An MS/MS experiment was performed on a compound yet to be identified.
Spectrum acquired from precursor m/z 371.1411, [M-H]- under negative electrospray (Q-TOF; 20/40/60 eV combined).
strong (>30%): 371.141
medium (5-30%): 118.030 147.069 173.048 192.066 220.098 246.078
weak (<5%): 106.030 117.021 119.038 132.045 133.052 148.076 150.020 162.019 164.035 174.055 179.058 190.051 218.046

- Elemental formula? C20H21FN2O4
- Detected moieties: ester; amide; aniline nitrogen; benzene ring; aryl fluoride
- Canonical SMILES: C(C)OC(=O)c1ccc2c(c1)N(CC(=O)NCc1ccc(F)cc1)CCO2
- What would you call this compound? ethyl 4-({[(4-fluorophenyl)methyl]carbamoyl}methyl)-3,4-dihydro-2H-1,4-benzoxazine-6-carboxylate
